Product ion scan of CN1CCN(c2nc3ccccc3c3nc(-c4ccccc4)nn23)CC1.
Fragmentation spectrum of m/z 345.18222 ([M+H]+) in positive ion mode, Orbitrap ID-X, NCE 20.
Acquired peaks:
intense [>30%]	288.12433, 345.18155
moderate [5-30%]	84.08030, 237.11179
faint [<5%]	85.07555, 302.13971
